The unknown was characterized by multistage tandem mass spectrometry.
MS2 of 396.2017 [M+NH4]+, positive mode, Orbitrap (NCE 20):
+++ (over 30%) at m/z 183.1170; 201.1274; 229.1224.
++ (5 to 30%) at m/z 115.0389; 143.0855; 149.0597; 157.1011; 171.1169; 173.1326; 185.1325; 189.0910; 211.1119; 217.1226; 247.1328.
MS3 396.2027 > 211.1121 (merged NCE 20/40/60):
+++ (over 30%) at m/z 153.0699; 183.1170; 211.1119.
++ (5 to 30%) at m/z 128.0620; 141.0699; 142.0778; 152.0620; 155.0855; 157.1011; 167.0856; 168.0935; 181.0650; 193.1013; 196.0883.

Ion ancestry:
C20H30NO7+ -(C5H15NO6)-> C15H15O+
Deduce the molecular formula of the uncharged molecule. C20H26O7. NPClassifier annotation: Terpenoids / Sesquiterpenoids / Germacrane sesquiterpenoids. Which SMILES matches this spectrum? C=C(C(=O)OC1CC(C)=CCCC(CO)=CC2OC(=O)C(=C)C21)C(O)CO. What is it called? cnicin. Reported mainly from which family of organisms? Asteraceae.
